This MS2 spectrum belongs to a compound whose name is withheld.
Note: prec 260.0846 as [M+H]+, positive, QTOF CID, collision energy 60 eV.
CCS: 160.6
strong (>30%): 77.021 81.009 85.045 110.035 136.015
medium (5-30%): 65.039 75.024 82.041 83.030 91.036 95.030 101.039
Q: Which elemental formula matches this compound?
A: C10H11F2N3O3
Q: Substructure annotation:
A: carboxylic acid, amide, pyrazole
Q: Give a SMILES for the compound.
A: O=C(CC1CC(F)(F)C1)Nc1cc(C(=O)O)[nH]n1
